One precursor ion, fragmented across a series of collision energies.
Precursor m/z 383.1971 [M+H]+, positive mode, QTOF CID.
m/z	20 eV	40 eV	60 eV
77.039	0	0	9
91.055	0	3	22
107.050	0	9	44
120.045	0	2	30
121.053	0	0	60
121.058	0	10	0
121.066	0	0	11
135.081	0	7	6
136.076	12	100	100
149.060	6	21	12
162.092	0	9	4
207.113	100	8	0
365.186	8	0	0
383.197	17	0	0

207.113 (C11H15N2O2+) dominates at low energy and 136.076 (C8H10NO+) at high energy.
1. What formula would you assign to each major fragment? 207.113 C11H15N2O2+; 149.060 C9H9O2+; 136.076 C8H10NO+; 121.066 C8H9O+; 121.053 C7H7NO+; 120.045 C7H6NO+; 107.050 C7H7O+; 91.055 C7H7+
2. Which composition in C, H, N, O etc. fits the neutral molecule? C22H26N2O4
3. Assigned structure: CCOc1ccccc1CCC(=O)NC1CCN(c2ccccc2OC)C1=O
